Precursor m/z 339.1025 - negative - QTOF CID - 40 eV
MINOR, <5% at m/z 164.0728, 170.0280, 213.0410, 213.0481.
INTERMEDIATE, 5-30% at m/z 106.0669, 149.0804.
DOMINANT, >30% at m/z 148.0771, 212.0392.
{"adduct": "[M-H]-", "candidate_formulas": "C15H20N2O5S (+1.4 ppm), C11H14ClFN10 (+6.6 ppm), C11H11F3N10 (-6.6 ppm), C12H16N6O6 (-9.9 ppm); 85 CHNOPSFCl formulas within 10 ppm", "formula": "C15H20N2O5S", "groups": "carboxylic acid; amide; sulfonamide; benzene ring; piperidine", "smiles": "CC(=O)Nc1cc(S(=O)(=O)N2CCCCC2C(=O)O)ccc1C"}
